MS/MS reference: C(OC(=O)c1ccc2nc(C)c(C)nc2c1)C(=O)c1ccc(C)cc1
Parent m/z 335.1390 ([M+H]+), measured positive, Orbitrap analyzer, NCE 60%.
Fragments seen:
157.0756;100 185.0708;80 203.0813;77 158.0835;32 175.0864;22 185.0846;15 105.0695;13 142.0523;9 190.0734;8 130.0647;7 159.0913;4 156.0678;3 103.0538;3 118.0648;2 148.0750;2 116.0493;2
